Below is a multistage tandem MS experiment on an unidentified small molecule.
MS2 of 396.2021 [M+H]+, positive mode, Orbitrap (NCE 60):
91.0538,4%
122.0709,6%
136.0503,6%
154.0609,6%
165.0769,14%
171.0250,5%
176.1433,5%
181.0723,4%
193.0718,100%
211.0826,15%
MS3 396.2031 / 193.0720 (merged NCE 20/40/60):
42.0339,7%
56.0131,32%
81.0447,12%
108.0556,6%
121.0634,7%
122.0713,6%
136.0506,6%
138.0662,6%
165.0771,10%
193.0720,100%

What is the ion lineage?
C21H26N5O3+, minus C13H17NO gives C8H9N4O2+
Formula: C21H25N5O3
Smiles: C1CCN(C(=O)Cn2c(=O)c3c(ncn3C)n(C)c2=O)C(Cc2ccccc2)C1
